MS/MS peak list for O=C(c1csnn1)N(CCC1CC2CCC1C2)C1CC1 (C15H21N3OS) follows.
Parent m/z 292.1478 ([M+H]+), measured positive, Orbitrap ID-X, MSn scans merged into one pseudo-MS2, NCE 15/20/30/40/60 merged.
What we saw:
big peaks:
56.9793	65.0384 [C5H5+]	67.0540 [C5H7+]	70.9949	81.0696 [C6H9+]	121.1010 [C9H13+]	184.0538 [C7H10N3OS+]	292.1477 [C15H22N3OS+]
